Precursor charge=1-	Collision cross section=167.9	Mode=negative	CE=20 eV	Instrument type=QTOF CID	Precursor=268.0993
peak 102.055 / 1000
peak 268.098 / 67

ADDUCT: [M-H]-
CANDIDATE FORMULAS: C13H16FNO4 (+0.9 ppm), C10H21Cl2N3O (+1.5 ppm), C9H15N7OS (+2.6 ppm); 20 CHNOPSFCl formulas within 10 ppm
FORMULA: C13H16FNO4
RDBE: 6
SMILES: COc1ccc(CC(=O)NC(C)(C)C(=O)O)cc1F
